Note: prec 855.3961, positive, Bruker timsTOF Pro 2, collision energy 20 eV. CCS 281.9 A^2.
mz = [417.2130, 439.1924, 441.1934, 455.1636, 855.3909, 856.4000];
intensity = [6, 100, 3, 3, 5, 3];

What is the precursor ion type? [2M+Na]+
Exact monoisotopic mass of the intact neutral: 416.2024
Which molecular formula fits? C22H26F2N4O2
